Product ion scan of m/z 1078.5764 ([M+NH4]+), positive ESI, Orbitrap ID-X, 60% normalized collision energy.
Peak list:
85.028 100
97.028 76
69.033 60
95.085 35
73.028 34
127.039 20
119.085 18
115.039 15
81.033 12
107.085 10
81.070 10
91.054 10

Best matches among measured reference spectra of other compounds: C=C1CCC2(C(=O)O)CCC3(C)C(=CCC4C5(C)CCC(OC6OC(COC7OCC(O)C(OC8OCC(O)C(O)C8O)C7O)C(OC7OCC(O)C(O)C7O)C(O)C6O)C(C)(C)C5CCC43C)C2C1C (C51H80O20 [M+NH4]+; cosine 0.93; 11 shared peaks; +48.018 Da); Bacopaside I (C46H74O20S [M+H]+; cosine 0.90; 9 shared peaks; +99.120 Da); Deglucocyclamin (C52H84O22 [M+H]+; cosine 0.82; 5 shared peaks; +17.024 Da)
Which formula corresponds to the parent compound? C52H84O22
For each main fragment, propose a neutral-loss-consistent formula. 97.028 C5H5O2+; 85.028 C4H5O2+; 69.033 C4H5O+
Any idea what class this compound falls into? Lipids and lipid-like molecules > Prenol lipids > Terpene glycosides
Anyone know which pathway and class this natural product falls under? Terpenoids / Triterpenoids
What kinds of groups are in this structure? carboxylic acid; alcohol; glycoside
Structure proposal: CC1(C)CCC2(C(=O)O)C(O)CC3(C)C(=CCC4C5(C)CCC(OC6OC(COC7OCC(O)C(O)C7OC7OCC(O)C(O)C7O)C(O)C(O)C6OC6OC(CO)C(O)C(O)C6O)C(C)(C)C5CCC43C)C2C1
What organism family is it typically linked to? Fabaceae
